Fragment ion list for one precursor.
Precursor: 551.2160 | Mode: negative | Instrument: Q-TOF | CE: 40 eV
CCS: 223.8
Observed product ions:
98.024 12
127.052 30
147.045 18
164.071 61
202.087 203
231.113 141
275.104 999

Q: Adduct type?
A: [2M-H]-
Q: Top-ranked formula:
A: C14H16N2O4
Q: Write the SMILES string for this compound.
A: O=C1CC(C(=O)NC(Cc2ccccc2)C(=O)O)CN1
Q: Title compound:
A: (2R)-2-[(5-oxopyrrolidin-3-yl)formamido]-3-phenylpropanoic acid
